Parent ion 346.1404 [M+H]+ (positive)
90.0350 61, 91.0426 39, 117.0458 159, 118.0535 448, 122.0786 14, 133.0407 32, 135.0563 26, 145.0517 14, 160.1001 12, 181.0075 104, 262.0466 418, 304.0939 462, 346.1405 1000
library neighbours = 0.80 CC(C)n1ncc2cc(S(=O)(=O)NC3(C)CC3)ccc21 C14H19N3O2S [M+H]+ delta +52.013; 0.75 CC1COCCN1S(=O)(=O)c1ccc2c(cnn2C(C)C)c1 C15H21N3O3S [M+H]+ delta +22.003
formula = C15H21F2N3O2S
precursor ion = C15H22F2N3O2S+
neutral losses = C3H6 (propene) to 304.0939
smiles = CC(C)N(CC(F)F)S(=O)(=O)c1ccc2c(cnn2C(C)C)c1
instrument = Bruker timsTOF Pro 2
collision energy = 20/40/60 eV combined
ccs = 180.4
